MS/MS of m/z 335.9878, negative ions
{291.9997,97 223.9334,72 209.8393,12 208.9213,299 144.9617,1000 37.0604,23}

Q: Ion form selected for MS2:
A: [M-H]-
Q: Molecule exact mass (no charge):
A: 336.9942
Q: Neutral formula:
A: C12H13Cl2NO4S
Q: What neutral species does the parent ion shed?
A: CO2 (carbon dioxide) to 291.9997
Q: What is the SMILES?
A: c1c(S(=O)(=O)N2CCC(C(=O)O)CC2)ccc(Cl)c1Cl
Q: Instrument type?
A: Bruker timsTOF Pro 2
Q: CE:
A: 40 eV
Q: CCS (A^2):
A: 180.3
